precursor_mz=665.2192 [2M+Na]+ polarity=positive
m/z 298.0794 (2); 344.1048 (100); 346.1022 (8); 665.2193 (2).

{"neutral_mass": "321.1147", "formula": "C15H19N3O3S", "precursor_ion": "C30H38N6NaO6S2+", "instrument": "Bruker timsTOF Pro 2", "collision_energy": "20 eV", "ccs": "251.2"}
